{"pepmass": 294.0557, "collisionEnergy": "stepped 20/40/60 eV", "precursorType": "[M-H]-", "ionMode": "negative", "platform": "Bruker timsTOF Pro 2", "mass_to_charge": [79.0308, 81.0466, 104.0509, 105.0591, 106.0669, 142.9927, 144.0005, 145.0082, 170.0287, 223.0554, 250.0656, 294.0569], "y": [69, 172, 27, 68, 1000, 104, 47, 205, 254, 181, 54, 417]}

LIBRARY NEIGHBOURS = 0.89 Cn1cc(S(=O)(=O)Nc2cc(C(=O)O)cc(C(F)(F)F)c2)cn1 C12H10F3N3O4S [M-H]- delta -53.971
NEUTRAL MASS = 295.0627
CANDIDATE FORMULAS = C12H13N3O4S (+1.0 ppm), C9H14FN3O5S (-2.9 ppm), C7H14ClN7O2S (+3.9 ppm), C14H14ClNO4 (+6.2 ppm), C8H6F5N7 (+8.4 ppm); 52 CHNOPSFCl formulas within 10 ppm
FORMULA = C12H13N3O4S
SMILES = Cc1ccc(NS(=O)(=O)c2cnn(C)c2)cc1C(=O)O
